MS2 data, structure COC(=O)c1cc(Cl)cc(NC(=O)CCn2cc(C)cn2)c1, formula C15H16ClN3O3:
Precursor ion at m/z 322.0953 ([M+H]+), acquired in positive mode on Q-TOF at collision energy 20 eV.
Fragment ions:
MZ: 83.0605, 137.0716, 208.0167, 240.0428, 322.0950
height: 42, 100, 29, 24, 14
Collision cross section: 181.8
